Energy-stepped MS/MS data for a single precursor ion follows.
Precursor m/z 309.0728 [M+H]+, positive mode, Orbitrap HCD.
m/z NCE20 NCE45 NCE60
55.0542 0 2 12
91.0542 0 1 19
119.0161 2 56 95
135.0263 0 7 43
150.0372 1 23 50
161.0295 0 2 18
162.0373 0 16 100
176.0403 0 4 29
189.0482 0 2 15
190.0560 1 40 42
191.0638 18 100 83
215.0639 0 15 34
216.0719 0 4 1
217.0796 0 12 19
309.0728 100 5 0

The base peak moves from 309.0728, C14H17N2O2S2+, at the lowest energy to 162.0373, C9H8NS+, at the highest.
Q: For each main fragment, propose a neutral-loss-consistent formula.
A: 217.0796 C12H13N2S+; 215.0639 C12H11N2S+; 191.0638 C10H11N2S+; 190.0560 C10H10N2S+; 189.0482 C10H9N2S+; 176.0403 C9H8N2S+; 162.0373 C9H8NS+; 161.0295 C9H7NS+
Q: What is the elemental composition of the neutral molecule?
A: C14H16N2O2S2
Q: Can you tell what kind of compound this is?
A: Organonitrogen compounds / Amines
Q: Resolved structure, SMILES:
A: c1sc(N(C)C2CCS(=O)(=O)C2)nc1-c1ccccc1
